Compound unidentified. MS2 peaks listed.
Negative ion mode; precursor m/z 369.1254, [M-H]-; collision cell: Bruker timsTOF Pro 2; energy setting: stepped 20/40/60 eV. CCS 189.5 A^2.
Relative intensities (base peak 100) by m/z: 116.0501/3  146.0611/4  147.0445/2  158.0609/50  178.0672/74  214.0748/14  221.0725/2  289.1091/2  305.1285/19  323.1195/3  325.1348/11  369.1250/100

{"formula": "C20H19FN2O4", "smiles": "O=C(NC(Cc1ccccc1)C(=O)O)c1cc(N2CCCC2=O)ccc1F"}
